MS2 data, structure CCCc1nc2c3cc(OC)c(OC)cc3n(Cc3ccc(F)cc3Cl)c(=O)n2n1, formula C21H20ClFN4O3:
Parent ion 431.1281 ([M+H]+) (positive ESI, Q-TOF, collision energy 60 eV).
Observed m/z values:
mass;Intensity;ion
107.0298;0.07;C7H4F+
108.0372;0.04;C7H5F+
143.0066;1.00;C7H5ClF+
245.1036;0.03;C12H13N4O2+
273.0991;0.02;C13H13N4O3+
